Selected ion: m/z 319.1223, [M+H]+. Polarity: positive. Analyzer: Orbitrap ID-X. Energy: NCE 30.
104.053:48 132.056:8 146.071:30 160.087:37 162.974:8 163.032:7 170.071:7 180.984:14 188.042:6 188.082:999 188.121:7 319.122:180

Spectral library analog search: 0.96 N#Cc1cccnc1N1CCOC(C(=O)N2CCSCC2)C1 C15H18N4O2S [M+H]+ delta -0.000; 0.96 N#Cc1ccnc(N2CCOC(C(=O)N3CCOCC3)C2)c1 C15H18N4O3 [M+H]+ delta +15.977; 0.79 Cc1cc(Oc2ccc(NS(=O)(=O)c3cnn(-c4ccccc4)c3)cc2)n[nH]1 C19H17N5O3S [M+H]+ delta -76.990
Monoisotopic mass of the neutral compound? 318.1150
Formula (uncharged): C15H18N4O2S
Which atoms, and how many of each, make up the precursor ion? C15H19N4O2S+
Elucidated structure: N#Cc1cccc(N2CCOC(C(=O)N3CCSCC3)C2)n1
